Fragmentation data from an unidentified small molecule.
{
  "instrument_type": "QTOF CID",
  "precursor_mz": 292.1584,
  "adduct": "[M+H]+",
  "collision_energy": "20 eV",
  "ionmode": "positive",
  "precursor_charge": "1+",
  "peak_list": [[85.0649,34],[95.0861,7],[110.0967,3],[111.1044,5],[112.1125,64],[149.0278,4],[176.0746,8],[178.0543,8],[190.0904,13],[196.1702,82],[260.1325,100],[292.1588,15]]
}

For [M+H]+ the neutral molecule weighs 292.1584 - 1.0073 = 291.1511.
My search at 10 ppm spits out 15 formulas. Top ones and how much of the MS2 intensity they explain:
C12H23FN3O2P -0.2 ppm, 61%
C13H23ClFN3O -0.8 ppm, 60%
C11H19F2N5O2 +1.5 ppm, 75%
C13H25NO4S +2.4 ppm, 99%
C14H18FN5O +5.4 ppm, 42%
Highest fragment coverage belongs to C13H25NO4S, which deviates by +2.4 ppm and has RDBE 2.
MS2 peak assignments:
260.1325 C12H22NO3S+, loss of methanol (CH4O)
190.0904 C8H16NO2S+, loss of C5H10O2
178.0543 C6H12NO3S+, loss of C7H14O
176.0746 C7H14NO2S+, loss of C6H12O2
112.1125 C7H14N+, loss of C6H12O4S
95.0861 C7H11+, loss of C6H15NO4S
85.0649 C5H9O+, loss of C8H17NO3S
Explained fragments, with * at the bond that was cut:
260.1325 *CC1CCCN(S(=O)(=O)CC2CCCO2)CC1
190.0904 *CC1CCCN(S(=O)(=O)C*)CC1
112.1125 *CC1CCCN(*)CC1
85.0649 *CC1CCCO1
Correct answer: COCC1CCCN(S(=O)(=O)CC2CCCO2)CC1 with formula C13H25NO4S
